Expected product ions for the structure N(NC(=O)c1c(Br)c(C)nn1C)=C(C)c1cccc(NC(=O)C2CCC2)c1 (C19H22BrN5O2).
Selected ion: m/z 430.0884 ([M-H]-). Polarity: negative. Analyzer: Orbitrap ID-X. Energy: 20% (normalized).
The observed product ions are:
172.9709 29
213.1014 21
256.1081 407
430.0879 999
